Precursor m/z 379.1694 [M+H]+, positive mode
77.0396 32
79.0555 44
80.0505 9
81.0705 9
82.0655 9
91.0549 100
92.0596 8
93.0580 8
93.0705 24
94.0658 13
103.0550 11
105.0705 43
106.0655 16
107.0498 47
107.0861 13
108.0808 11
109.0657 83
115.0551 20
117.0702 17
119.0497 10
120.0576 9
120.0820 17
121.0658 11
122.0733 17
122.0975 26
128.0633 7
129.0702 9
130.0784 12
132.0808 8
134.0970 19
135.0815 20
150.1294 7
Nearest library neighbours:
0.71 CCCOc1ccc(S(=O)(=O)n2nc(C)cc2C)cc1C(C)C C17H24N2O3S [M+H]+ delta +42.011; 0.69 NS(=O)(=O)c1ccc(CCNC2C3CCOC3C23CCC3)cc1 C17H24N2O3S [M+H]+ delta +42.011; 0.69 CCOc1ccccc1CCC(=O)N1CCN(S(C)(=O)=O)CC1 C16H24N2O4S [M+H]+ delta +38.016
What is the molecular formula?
C19H26N2O4S
Best-matching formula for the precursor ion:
C19H27N2O4S+
Note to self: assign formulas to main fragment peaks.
122.0975 C8H12N+; 109.0657 C7H9O+; 107.0498 C7H7O+; 105.0705 C8H9+; 93.0705 C7H9+; 91.0549 C7H7+; 79.0555 C6H7+; 77.0396 C6H5+
Which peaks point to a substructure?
77.0396 = phenyl
Predicted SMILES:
CCc1ccc(C2CCCCN2CCOc2ccc(S(N)(=O)=O)cc2)o1
Which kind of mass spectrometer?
Bruker timsTOF Pro 2
Which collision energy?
60 eV
CCS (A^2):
190.4
